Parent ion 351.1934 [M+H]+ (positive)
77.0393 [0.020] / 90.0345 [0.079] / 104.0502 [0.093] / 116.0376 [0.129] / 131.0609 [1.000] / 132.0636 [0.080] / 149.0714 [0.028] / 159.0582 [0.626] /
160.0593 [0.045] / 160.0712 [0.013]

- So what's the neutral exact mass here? 350.1855
- Assigned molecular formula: C19H22N6O
- Formula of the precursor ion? C19H23N6O+
- Functional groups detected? amide, benzene ring, piperidine, imidazole
- Structure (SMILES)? Cn1cnc2cc(C(=O)N3CCCC(c4n[nH]c(C5CC5)n4)C3)ccc21
- Instrument: Bruker timsTOF Pro 2
- CE: 60 eV
- Collision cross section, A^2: 187.6
